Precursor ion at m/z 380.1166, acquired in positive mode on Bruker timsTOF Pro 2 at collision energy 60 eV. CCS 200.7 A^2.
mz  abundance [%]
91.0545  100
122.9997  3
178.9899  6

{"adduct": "[M+H]+", "formula": "C21H18ClN3O2", "groups": "amide; benzene ring; furan; pyrazole; aryl chloride", "smiles": "CN(Cc1cnn(Cc2ccccc2)c1)C(=O)c1cc2cc(Cl)ccc2o1"}
